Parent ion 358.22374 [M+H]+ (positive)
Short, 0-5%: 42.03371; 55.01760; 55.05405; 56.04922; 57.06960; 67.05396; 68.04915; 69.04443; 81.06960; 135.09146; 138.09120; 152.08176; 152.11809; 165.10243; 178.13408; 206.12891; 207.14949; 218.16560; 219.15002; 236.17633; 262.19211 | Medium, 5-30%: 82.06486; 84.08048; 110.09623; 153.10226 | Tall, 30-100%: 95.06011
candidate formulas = C19H27N5O2 (0.0 ppm), C14H28ClN9 (+2.4 ppm), C14H27F4N5O (+3.6 ppm); 15 CHNOPSFCl formulas within 5 ppm
formula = C19H27N5O2
precursor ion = C19H28N5O2+
fragments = 153.10226 C8H13N2O+, 110.09623 C7H12N+, 95.06011 C5H7N2+, 84.08048 C5H10N+, 82.06486 C5H8N+
groups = amide; pyrrolidine; pyrazole
smiles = CC(C(=O)N1CCC(COc2ccc(C(C)(C)C)nn2)C1)n1cccn1
instrument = Orbitrap ID-X
collision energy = NCE 60%
